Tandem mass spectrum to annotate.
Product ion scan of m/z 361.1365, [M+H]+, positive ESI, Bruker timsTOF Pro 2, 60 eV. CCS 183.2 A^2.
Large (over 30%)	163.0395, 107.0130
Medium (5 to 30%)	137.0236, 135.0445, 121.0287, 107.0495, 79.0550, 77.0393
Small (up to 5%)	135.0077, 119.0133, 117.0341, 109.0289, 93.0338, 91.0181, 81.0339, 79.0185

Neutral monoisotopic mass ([M+H]+): 361.1365 - 1.0073 = 360.1292 Da
Even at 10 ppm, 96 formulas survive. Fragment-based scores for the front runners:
C20H22FO3P +0.5 ppm, 100%
C14H16N8O4 -0.6 ppm, 100%
C14H24N4O3S2 +0.7 ppm, 100%
C19H18F2N2O3 +1.9 ppm, 100%
C13H20N4O8 +3.1 ppm, 100%
Fragment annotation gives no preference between C19H18F2N2O3 and C14H16N8O4; C19H18F2N2O3 is the formula (+1.9 ppm, RDBE 11).
Key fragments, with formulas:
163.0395 C9H7O3+, loss of C10H12F2N2
137.0236 C7H5O3+, loss of C12H14F2N2
135.0445 C8H7O2+, loss of C11H12F2N2O
107.0495 C7H7O+, loss of C12H12F2N2O2
107.0130 C6H3O2+, loss of C13H16F2N2O
Record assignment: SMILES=O=C(c1cccc2c1OCCO2)N1CCN(c2cc(F)ccc2F)CC1; formula=C19H18F2N2O3
